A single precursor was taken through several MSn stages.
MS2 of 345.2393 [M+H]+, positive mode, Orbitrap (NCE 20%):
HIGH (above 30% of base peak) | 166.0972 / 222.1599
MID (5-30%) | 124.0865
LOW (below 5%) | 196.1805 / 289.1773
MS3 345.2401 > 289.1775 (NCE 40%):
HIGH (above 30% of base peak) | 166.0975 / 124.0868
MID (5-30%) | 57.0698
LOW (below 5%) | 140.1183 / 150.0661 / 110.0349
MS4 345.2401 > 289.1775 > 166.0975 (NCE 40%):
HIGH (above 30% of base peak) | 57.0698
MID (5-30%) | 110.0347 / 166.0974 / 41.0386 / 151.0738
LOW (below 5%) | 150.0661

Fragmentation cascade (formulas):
C18H29N6O+ -(C4H8)-> C14H21N6O+ -(C6H9N3)-> C8H12N3O+
Q: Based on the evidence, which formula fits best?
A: C18H28N6O
Q: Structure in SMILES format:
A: Cc1nccc(CNC(=O)Nc2cc(C(C)(C)C)nn2C(C)(C)C)n1
